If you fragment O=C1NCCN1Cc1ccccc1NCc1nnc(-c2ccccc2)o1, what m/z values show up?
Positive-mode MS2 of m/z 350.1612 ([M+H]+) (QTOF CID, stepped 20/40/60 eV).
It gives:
264.114 (100) C16H14N3O+, 252.114 (3) C15H14N3O+, 204.114 (29) C11H14N3O+, 159.056 (3) C9H7N2O+, 147.056 (17) C8H7N2O+, 120.082 (15) C8H10N+, 118.066 (70) C8H8N+, 117.058 (5) C8H7N+, 106.066 (7) C7H8N+, 105.034 (7), 99.056 (28) C4H7N2O+, 91.055 (28) C7H7+, 77.040 (3) C6H5+
